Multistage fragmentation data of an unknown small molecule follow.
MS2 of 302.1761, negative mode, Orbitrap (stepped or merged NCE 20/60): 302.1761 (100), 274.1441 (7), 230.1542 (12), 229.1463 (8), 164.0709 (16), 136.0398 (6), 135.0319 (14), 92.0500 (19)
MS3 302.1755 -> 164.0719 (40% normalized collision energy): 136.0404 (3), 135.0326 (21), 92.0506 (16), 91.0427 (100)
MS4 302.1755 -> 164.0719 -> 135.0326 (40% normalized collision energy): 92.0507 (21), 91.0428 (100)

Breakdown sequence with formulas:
C18H24NO3- -(C9H14O)-> C9H10NO2- -(C2H5)-> C7H5NO2-
Precursor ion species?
[M-H]-
Formula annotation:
C18H25NO3
Predicted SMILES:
CCOC(=O)c1ccc(NC(=O)CCC2CCCCC2)cc1
